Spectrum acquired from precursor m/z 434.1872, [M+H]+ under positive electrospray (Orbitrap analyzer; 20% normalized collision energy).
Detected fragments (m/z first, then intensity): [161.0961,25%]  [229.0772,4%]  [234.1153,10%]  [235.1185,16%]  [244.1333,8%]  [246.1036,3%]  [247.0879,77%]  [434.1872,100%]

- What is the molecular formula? C25H24FN3O3
- What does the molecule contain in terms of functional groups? amide; benzene ring; aryl fluoride
- Molecular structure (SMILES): O=C(N1CC(n2nc(-c3cccc(F)c3)ccc2=O)C1)C1(c2ccccc2)CCOCC1
